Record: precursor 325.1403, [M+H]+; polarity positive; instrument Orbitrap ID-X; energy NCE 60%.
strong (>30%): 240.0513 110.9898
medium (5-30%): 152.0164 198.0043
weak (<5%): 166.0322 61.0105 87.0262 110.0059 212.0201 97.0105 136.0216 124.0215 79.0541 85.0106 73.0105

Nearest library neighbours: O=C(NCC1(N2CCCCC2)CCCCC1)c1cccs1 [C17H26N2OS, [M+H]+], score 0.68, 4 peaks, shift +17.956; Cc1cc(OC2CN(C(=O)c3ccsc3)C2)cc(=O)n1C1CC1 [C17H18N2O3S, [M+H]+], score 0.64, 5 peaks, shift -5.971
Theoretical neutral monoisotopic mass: 324.1330
Based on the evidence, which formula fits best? C16H24N2OS2
Unsaturation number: 6
Functional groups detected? amide, tertiary amine, thioether, piperidine, thiophene
Identify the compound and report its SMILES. O=C(c1cccs1)N1CCCSCC1CN1CCCCC1
